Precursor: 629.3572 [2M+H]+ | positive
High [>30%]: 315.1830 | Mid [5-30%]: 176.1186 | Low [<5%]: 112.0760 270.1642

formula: C17H22N4O2
fragments: 315.1830 C17H23N4O2+, 176.1186 C10H14N3+, 112.0760 C6H10NO+
smiles: CCCn1c(NC(=O)C2CC(C)CC(=O)N2)nc2ccccc21
instrument: Bruker timsTOF Pro 2
collision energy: 20/40/60 eV combined
ccs: 253.3
